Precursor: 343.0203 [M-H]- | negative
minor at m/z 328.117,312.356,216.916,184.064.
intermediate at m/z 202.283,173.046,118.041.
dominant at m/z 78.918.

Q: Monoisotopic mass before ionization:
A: 344.0273
Q: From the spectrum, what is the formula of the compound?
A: C15H13BrN4O
Q: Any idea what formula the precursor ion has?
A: C15H12BrN4O-
Q: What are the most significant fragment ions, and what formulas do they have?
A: 173.046 C8H5N4O-, 118.041 C6H4N3-, 78.918 Br-
Q: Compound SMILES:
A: Cc1ccc(Br)cc1C(=O)NCc1nc2cccnc2[nH]1
Q: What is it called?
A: 5-bromo-N-({3H-imidazo[4,5-b]pyridin-2-yl}methyl)-2-methylbenzamide
Q: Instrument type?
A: Bruker timsTOF Pro 2
Q: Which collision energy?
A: 40 eV
Q: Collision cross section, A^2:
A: 193.6
